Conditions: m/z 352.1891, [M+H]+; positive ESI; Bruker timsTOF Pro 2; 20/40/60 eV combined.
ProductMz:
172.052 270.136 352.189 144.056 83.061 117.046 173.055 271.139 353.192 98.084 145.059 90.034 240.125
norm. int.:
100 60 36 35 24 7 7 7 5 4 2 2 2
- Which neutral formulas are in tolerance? C15H22FN7O2 (-0.2 ppm), C18H21N7O (+3.0 ppm), C20H27F2NS (-4.0 ppm); 39 CHNOPSFCl formulas within 10 ppm
- Anyone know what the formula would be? C18H21N7O
- Write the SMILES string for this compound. CN1CCN(C(=O)c2ccc(-c3ncn[nH]3)cc2)CC1c1nccn1C
